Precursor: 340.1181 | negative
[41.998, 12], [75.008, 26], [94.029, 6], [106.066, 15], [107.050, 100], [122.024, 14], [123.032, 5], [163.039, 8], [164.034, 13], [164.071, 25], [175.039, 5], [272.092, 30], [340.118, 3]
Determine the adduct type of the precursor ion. [M-H]-. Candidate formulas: C7H19F4N7O2S (-1.0 ppm), C13H28NO3PS2 (+1.6 ppm), C19H19NO5 (-2.8 ppm); 30 CHNOPSFCl formulas within 5 ppm. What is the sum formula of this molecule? C19H19NO5. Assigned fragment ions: 272.092 C15H14NO4-; 164.071 C9H10NO2-; 107.050 C7H7O-. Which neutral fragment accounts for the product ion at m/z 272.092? C4H4O. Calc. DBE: 11. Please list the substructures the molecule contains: amide, alcohol, benzene ring, furan. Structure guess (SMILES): Cc1ccccc1OCC(=O)NCC(O)(c1ccoc1)c1ccco1. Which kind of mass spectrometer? Orbitrap ID-X. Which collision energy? merged NCE 20/30/60.
